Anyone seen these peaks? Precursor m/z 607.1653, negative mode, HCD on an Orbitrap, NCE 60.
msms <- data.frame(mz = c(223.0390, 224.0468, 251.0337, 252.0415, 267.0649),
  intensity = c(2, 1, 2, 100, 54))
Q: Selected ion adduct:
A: [M+HCOO]-
Q: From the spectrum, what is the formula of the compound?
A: C27H30O13
Q: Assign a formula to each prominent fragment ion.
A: 267.0649 C16H11O4-; 252.0415 C15H8O4-
Q: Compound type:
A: Isoflavonoids / Isoflavonoid O-glycosides
Q: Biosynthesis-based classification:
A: Shikimates and Phenylpropanoids; Isoflavonoids; Isoflavones
Q: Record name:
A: 4'-Methoxy-7-[6-O-D-apio-beta-D-furanosyl-beta-D-glucopyranosyloxy]isoflavone
Q: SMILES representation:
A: COc1ccc(-c2coc3cc(OC4OC(COC5OCC(O)(CO)C5O)C(O)C(O)C4O)ccc3c2=O)cc1
Q: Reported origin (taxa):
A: Glycosmis pentaphylla
